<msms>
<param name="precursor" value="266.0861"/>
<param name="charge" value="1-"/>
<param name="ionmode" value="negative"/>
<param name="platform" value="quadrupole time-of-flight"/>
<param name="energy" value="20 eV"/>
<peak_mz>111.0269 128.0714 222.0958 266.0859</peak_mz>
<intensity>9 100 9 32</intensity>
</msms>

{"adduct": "[M-H]-", "formula": "C13H17NO3S", "groups": "carboxylic acid, amide, piperidine, thiophene", "smiles": "CC(C(=O)N1CCCC(C(=O)O)C1)c1cccs1"}
